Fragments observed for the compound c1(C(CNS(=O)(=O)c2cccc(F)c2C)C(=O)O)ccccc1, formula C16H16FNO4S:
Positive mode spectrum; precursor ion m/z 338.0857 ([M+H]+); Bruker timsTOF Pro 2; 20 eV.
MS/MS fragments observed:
Mass         I(rel)
307.0781     6
306.0829     47
306.0691     100
305.0790     7
292.0774     11
243.0834     6
242.0703     15
220.0708     5
194.0542     23
186.0933     12
185.0724     6
177.0521     5
133.0666     14
133.0630     16
119.0733     5
CCS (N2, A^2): 182.9
